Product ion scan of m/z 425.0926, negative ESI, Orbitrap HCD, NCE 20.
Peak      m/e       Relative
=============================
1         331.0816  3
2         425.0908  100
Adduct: [M-H]-
Formula: C20H18N4O5S
Groups: sulfone; methoxy; benzene ring; pyrazole; pyrimidine
Smiles: COc1cccc(-c2nc3c(c(S(C)(=O)=O)nn3-c3ccccc3)c(=O)[nH]2)c1OC
